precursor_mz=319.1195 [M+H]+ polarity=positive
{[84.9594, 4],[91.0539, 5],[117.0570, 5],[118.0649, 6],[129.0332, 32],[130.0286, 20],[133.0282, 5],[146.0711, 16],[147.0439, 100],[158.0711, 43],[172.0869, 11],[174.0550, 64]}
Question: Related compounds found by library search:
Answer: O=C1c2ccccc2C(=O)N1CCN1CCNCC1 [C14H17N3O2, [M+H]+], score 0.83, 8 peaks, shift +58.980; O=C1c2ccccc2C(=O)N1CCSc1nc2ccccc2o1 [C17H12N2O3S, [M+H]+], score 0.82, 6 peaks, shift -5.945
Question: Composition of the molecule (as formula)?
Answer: C18H14N4O2
Question: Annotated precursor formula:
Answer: C18H15N4O2+
Question: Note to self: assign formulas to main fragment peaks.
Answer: 174.0550 C10H8NO2+; 158.0711 C9H8N3+; 129.0332 C9H5O+
Question: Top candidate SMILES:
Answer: O=C1c2ccccc2C(=O)N1CCn1ccc(-c2cccnc2)n1
Question: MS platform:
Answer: Orbitrap ID-X
Question: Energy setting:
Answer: NCE 60
